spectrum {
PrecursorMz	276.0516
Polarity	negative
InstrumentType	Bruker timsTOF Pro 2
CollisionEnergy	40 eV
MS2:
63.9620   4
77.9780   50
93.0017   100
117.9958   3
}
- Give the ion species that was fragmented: [M-H]-
- What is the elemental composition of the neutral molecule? C11H13F2NO3S
- Compound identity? N-[1-(2,4-difluorophenyl)ethyl]-2-methanesulfonylacetamide
- Connectivity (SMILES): CC(NC(=O)CS(C)(=O)=O)c1ccc(F)cc1F
